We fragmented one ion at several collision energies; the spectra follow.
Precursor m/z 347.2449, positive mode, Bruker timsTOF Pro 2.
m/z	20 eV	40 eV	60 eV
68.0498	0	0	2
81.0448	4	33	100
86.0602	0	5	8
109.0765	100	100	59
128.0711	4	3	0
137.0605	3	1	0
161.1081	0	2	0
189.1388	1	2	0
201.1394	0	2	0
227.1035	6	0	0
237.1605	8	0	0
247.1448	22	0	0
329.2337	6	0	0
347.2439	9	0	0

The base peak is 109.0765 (C6H9N2+) when the collision energy is low and 81.0448 (C4H5N2+) when it is high.
Which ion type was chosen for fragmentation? [M+H]+
Which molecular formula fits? C19H30N4O2
Proposed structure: C1CN(C(=O)C2CCOC2C(=C)C)CCCN1Cc1cnn(CC)c1
Identity: 1-[(1-ethyl-1H-pyrazol-4-yl)methyl]-4-[(2S,3R)-2-(prop-1-en-2-yl)oxolane-3-carbonyl]-1,4-diazepane
